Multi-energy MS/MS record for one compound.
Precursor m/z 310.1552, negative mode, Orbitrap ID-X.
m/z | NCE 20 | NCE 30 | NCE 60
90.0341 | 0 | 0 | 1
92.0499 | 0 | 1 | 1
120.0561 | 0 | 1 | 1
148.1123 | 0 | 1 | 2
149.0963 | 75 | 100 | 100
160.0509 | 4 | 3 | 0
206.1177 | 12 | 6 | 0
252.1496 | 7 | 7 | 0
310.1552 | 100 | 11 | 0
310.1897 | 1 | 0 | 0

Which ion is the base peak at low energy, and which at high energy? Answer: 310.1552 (C18H20N3O2-) and 149.0963 (C10H13O-), respectively.
1. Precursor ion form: [M-H]-
2. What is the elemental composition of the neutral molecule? C18H21N3O2
3. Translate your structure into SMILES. CC(C)(C)c1ccccc1OCC(=O)NN=Cc1ccncc1
